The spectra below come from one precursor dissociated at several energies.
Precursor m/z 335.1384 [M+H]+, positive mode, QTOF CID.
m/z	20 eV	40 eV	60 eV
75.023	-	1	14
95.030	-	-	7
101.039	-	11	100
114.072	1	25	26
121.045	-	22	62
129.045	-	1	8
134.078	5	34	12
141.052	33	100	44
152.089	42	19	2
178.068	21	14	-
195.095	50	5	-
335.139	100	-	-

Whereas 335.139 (C15H19F4N2O2+) is the most intense fragment under gentle conditions, 101.039 (C8H5+) prevails under harsh ones.
Fragments: 195.095 C7H13F2N2O2+; 178.068 C7H10F2NO2+; 152.089 C6H12F2NO+; 134.078 C6H10F2N+; 121.045 C5H7F2O+; 114.072 C6H9FN+; 101.039 C8H5+; 75.023 C6H3+
Formula: C15H18F4N2O2
Smiles: CC(NC(=O)N1CCC(O)(C(F)F)CC1)c1ccc(F)cc1F
